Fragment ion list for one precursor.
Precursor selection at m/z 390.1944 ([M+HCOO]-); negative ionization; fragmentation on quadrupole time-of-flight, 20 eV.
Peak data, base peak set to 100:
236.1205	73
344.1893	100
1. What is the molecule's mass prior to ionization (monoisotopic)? 345.1965
2. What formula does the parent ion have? C19H25FN5O3-
3. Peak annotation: 344.1893 C18H23FN5O-, 236.1205 C12H15FN3O-
4. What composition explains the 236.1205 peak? C12H15FN3O-
5. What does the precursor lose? CH2O2 (formic acid from the adduct) to 344.1893
6. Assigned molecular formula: C18H24FN5O
7. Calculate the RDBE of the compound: 9
8. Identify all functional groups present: aniline nitrogen; urea; benzene ring; piperidine; pyrazole; aryl fluoride
9. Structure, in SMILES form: Cc1n[nH]c(C)c1CNC(=O)NC1CCCN(c2ccccc2F)C1
